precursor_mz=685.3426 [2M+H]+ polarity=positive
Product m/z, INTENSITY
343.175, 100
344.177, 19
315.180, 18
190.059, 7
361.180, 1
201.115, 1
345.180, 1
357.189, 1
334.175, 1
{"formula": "C16H21F3N4O", "fragments": "315.180 C15H22F3N4+; 190.059 C7H7F3N3+", "smiles": "O=C1NCCN(c2ccc(C(F)(F)F)nn2)C1CC1CCCCC1", "instrument": "Bruker timsTOF Pro 2", "collision_energy": "40 eV", "ccs": "243.3"}
